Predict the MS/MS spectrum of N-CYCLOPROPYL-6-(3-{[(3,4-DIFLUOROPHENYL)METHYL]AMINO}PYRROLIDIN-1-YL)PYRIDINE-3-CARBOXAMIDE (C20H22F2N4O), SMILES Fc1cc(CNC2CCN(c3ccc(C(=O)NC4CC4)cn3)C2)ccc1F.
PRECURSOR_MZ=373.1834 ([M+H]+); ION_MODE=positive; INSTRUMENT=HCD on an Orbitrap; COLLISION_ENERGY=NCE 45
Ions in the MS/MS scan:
127.035 100
146.083 5
161.071 5
162.066 14
173.071 30
190.097 95
201.089 11
202.097 15
218.116 9
230.128 65
273.119 27
290.146 6
